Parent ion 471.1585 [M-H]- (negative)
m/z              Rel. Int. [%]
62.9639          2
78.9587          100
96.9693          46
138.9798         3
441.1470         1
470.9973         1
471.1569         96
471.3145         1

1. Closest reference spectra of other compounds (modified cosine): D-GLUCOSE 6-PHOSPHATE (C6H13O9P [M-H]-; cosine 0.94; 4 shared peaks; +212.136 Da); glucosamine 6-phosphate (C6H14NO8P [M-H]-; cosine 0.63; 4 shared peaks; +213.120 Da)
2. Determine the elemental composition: C22H30FO8P
3. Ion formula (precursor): C22H29FO8P-
4. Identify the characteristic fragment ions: 96.9693 = dihydrogen phosphate, 78.9587 = metaphosphate
5. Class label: Lipids and lipid-like molecules > Steroids and steroid derivatives > Pregnane steroids
6. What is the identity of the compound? dexamethasone phosphate
7. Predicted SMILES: CC1CC2C3CCC4=CC(=O)C=CC4(C)C3(F)C(O)CC2(C)C1(O)C(=O)COP(=O)(O)O
8. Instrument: Orbitrap ID-X, MSn scans merged into one pseudo-MS2
9. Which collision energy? NCE 20/40/45/60 merged
